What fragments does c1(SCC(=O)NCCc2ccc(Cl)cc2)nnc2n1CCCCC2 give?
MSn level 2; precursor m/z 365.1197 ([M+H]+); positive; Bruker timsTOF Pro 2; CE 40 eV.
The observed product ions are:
strong (>30%): 182.0754 210.0701
medium (5-30%): 96.0808 139.0314
weak (<5%): 103.0544 138.1031 168.0589 169.0668
Collision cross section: 176.6
